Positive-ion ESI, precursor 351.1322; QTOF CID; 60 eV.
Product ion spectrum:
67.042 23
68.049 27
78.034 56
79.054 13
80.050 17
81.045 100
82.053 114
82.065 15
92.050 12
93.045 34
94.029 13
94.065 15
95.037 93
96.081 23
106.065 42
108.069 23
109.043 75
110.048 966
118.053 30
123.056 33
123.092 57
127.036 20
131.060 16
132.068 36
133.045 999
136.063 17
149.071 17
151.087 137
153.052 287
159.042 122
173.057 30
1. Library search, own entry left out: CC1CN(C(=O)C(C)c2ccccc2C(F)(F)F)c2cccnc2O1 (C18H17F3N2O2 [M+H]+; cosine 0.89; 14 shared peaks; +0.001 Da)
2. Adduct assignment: [M+H]+
3. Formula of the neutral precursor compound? C18H17F3N2O2
4. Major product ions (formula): 159.042 C8H6F3+; 133.045 C9H6F+; 110.048 C5H6N2O+; 82.053 C4H6N2+; 81.045 C4H5N2+
5. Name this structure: 1-{3-methyl-1H,2H,3H-pyrido[2,3-b][1,4]oxazin-1-yl}-3-[2-(trifluoromethyl)phenyl]propan-1-one
6. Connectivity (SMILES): CC1CN(C(=O)CCc2ccccc2C(F)(F)F)c2cccnc2O1
